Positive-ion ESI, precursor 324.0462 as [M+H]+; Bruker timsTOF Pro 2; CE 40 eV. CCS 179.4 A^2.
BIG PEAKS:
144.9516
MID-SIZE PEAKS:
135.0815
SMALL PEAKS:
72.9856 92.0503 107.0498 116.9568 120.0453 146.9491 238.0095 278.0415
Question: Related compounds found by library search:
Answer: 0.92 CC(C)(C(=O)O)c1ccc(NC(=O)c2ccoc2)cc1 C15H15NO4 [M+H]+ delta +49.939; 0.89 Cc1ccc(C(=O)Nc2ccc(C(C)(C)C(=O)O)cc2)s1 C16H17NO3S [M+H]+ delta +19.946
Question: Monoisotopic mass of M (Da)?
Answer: 323.0383
Question: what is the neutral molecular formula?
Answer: C15H14ClNO3S
Question: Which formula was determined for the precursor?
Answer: C15H15ClNO3S+
Question: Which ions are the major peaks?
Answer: 278.0415 C14H13ClNOS+; 238.0095 C11H9ClNOS+; 144.9516 C5H2ClOS+; 135.0815 C9H11O+
Question: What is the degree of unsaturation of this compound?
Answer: 9
Question: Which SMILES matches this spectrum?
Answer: c1cc(C(=O)Nc2ccc(C(C)(C)C(=O)O)cc2)sc1Cl
Question: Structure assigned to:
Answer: 2-[4-(5-chlorothiophene-2-amido)phenyl]-2-methylpropanoic acid
